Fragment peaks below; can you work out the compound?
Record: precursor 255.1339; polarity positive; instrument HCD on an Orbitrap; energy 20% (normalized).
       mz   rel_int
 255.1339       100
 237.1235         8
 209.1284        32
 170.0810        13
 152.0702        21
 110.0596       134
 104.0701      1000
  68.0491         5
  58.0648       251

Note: [M+H]+ assumed; M = 255.1339 - 1.0073 = 254.1266 Da.
Formula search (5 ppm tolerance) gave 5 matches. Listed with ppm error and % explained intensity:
C12H18N2O4 -0.1 ppm, 100%
C10H20F2N2OS +0.7 ppm, 19%
C7H19ClN6O2 +3.2 ppm, 87%
C9H19FN2O5 -4.6 ppm, 88%
On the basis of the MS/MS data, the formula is C12H18N2O4 (-0.1 ppm; 5 rings and double bonds).
The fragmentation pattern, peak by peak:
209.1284 C11H17N2O2+, loss of formic acid (or H2O + CO) (CH2O2)
110.0596 C6H8NO+, loss of C6H11NO3
104.0701 C4H10NO2+, loss of C8H9NO2
58.0648 C3H8N+, loss of C9H11NO4
Fragment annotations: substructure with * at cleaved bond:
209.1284 *C(C)N(C)C(=O)CCc1c(C)noc1C
110.0596 *Cc1c(C)noc1C
104.0701 *N(C)C(C)C(=O)O
58.0648 *C(C)N(*)C
Result: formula C12H18N2O4, SMILES Cc1noc(C)c1CCC(=O)N(C)C(C)C(=O)O
